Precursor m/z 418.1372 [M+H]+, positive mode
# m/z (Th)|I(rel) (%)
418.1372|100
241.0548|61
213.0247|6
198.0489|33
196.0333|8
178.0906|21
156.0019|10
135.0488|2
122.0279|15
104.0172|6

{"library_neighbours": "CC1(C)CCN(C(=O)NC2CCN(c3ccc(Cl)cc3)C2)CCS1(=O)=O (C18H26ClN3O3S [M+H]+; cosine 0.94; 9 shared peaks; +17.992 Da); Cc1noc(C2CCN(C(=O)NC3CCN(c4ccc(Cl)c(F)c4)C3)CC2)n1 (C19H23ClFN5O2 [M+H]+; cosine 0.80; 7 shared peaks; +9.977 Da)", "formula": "C18H25ClFN3O3S", "groups": "sulfone, aniline nitrogen, urea, benzene ring, pyrrolidine, aryl fluoride, aryl chloride", "smiles": "CC1(C)CCN(C(=O)NC2CCN(c3ccc(Cl)c(F)c3)C2)CCS1(=O)=O", "instrument": "Bruker timsTOF Pro 2", "collision_energy": "20/40/60 eV combined", "ccs": "193.6"}
